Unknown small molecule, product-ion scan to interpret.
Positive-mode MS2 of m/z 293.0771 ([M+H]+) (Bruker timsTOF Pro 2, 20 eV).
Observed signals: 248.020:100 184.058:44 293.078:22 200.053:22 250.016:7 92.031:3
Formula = C11H14F2N2O3S
Smiles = CN(C(=O)C(F)F)c1ccc(S(=O)(=O)N(C)C)cc1
